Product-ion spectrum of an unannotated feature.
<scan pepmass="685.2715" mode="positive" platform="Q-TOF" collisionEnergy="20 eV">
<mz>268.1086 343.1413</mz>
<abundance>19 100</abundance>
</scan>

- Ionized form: [2M+H]+
- What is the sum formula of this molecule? C17H18N4O4
- Count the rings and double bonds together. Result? 11
- Detected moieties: carboxylic acid; amide; benzene ring; pyrazole
- Write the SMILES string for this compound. O=C(O)CNC(=O)c1ccc(NC(=O)c2cnn3c2CCCC3)cc1
